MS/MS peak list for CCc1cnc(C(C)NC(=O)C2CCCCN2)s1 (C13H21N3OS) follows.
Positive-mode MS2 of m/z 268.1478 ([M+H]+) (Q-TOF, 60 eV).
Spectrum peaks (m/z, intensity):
strong (>30%): 84.081 [C5H10N+] 125.029 [C6H7NS+]
medium (5-30%): 87.026 140.053 [C7H10NS+]
weak (<5%): 70.995 72.003 85.011
Collision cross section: 163.5
